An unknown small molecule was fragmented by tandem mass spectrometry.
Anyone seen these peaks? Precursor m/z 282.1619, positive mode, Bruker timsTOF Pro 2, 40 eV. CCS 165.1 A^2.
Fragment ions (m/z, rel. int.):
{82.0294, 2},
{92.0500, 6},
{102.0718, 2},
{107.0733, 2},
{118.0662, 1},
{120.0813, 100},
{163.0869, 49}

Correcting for [M+H]+, the parent compound comes out at 282.1619 - 1.0073 = 281.1546 Da.
Neutral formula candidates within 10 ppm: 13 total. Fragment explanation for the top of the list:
C16H24ClNO -0.1 ppm, 99%
C15H24NO2P +0.6 ppm, 99%
C14H20FN3O2 +2.4 ppm, 100%
C14H23N3OS -5.5 ppm, 99%
C17H19N3O +6.4 ppm, 99%
While C14H20FN3O2 and C17H19N3O explain an equal share of the peaks, the assignment goes to C14H20FN3O2 (+2.4 ppm, RDBE 6).
Assign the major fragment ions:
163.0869 C9H11N2O+, loss of C5H10FNO
120.0813 C8H10N+, loss of C6H11FN2O2
92.0500 C6H6N+, loss of C8H15FN2O2
Best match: Cc1cccnc1CCNC(=O)N1CC(F)CC1CO [C14H20FN3O2]
